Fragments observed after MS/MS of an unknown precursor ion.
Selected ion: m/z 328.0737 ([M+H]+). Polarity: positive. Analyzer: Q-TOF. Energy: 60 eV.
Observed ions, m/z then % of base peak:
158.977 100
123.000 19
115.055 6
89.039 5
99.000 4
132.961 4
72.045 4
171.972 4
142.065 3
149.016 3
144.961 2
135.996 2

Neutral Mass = 327.0654
Precursor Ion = C13H16Cl2N5O+
Fragments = 158.977 C7H5Cl2+, 123.000 C7H4Cl+, 89.039 C7H5+
Formula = C13H15Cl2N5O
Rdbe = 8
Groups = urea, benzene ring, aryl chloride
Smiles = CN(C)C(=O)NCc1cn(Cc2c(Cl)cccc2Cl)nn1
